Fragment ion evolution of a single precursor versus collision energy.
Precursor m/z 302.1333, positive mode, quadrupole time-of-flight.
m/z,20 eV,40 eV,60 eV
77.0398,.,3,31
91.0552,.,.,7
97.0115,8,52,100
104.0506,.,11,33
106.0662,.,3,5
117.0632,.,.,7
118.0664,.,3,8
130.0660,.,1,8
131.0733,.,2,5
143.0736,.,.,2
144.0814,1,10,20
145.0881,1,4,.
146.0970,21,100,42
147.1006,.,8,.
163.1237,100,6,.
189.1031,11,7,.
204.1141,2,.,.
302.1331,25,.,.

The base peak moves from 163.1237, C10H15N2+, at the lowest energy to 97.0115, C5H5S+, at the highest.
Q: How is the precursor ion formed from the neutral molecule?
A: [M+H]+
Q: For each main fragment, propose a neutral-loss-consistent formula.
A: 189.1031 C11H13N2O+; 163.1237 C10H15N2+; 146.0970 C10H12N+; 144.0814 C10H10N+; 104.0506 C7H6N+; 97.0115 C5H5S+; 77.0398 C6H5+
Q: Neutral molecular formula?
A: C16H19N3OS
Q: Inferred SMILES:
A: O=C(NCc1cccs1)NC1CCN(c2ccccc2)C1
